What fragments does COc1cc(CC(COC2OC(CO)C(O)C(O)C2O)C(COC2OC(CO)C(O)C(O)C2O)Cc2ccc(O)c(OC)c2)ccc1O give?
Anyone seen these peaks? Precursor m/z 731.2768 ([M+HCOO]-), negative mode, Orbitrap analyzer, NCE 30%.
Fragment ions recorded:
523.2165 100
685.2683 50
361.1638 27
89.0239 20
119.0345 14
101.0239 13
505.2058 9
59.0133 9
71.0134 6
113.0239 6
325.1429 6
179.0554 3
